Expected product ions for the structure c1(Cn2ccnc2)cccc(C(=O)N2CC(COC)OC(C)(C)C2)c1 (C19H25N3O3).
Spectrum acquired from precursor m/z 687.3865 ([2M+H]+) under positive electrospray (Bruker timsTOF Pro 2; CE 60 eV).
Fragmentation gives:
strong (>30%): 344.197 [C19H26N3O3+]
medium (5-30%): 119.051 [C8H7O+] 246.152
weak (<5%): 326.188 [C19H24N3O2+]
Ion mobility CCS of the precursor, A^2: 254.6
